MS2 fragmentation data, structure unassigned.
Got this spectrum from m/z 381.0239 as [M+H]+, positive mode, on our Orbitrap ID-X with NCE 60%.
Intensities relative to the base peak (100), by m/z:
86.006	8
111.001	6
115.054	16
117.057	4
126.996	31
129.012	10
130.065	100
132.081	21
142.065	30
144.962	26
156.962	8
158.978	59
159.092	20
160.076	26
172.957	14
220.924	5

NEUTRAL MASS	380.0168
PRECURSOR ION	C15H14ClN4O2S2+
DIAGNOSTIC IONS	130.065 = indolylmethyl (quinolinium)
FORMULA	C15H13ClN4O2S2
RDBE	11
SMILES	Clc1nc2sccn2c1S(=O)(=O)n1cc(CCN)c2ccccc21
